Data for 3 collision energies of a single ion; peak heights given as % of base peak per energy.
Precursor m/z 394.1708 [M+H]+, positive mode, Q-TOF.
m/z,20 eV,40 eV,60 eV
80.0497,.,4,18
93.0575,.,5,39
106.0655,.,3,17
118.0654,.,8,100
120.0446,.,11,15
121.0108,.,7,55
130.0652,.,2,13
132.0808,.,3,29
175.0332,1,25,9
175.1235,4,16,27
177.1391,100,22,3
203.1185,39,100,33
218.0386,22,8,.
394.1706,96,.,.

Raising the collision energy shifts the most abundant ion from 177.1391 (C11H17N2+) to 118.0654 (C8H8N+).
Main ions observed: 218.0386 C10H8N3OS+; 203.1185 C12H15N2O+; 177.1391 C11H17N2+; 175.1235 C11H15N2+; 175.0332 C9H7N2S+; 132.0808 C9H10N+; 130.0652 C9H8N+; 120.0446 C7H6NO+. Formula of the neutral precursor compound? C21H23N5OS. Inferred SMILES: O=C(NCc1nnc(-c2ccccc2)s1)N1CCCCCC1c1ccncc1. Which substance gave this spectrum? N-[(5-phenyl-1,3,4-thiadiazol-2-yl)methyl]-2-(pyridin-4-yl)azepane-1-carboxamide.
